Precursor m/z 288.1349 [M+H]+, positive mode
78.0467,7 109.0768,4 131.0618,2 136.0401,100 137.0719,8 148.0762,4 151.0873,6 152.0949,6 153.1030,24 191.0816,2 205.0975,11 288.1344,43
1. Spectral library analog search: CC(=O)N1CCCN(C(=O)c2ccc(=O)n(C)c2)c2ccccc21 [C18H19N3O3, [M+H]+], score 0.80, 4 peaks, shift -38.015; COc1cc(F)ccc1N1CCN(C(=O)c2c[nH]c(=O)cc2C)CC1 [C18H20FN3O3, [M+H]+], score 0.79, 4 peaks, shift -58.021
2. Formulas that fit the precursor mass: C15H17N3O3 (+2.2 ppm), C9H19F2N3O5 (-5.8 ppm), C13H14FN7 (-6.4 ppm), C11H23ClFNO4 (-8.2 ppm); 28 CHNOPSFCl formulas within 10 ppm
3. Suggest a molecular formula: C15H17N3O3
4. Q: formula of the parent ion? C15H18N3O3+
5. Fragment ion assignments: 205.0975 C11H13N2O2+, 153.1030 C8H13N2O+, 152.0949 C8H12N2O+, 151.0873 C8H11N2O+, 137.0719 C7H9N2O+, 136.0401 C7H6NO2+, 109.0768 C6H9N2+, 78.0467 C6H6+
6. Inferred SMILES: Cc1cc(CN(Cc2ccccc2[N+](=O)[O-])C2CC2)no1
7. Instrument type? Bruker timsTOF Pro 2
8. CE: 20 eV
9. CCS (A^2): 160.5
